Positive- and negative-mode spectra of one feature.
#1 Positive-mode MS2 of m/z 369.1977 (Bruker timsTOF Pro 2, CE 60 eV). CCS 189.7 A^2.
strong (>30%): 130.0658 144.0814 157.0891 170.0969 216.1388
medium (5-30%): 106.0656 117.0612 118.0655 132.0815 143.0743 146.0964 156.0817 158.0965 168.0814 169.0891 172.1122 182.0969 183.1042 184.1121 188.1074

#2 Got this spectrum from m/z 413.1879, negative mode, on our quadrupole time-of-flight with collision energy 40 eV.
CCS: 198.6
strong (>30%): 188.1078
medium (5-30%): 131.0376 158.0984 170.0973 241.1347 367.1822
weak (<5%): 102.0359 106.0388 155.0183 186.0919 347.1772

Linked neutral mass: 368.1904 from 369.1977 as [M+H]+, 368.1897 from 413.1879 as [M+HCOO]-
- Determine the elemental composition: C22H25FN2O2
- Determine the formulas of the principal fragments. from the [M+HCOO]- precursor, 367.1822 C22H24FN2O2-; 241.1347 C15H17N2O-; 188.1078 C12H14NO-; 170.0973 C12H12N-; 131.0376 C8H5NO-
- Putative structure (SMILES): CC(C(=O)NCc1ccccc1F)N1CC2(CCOCC2)c2ccccc21
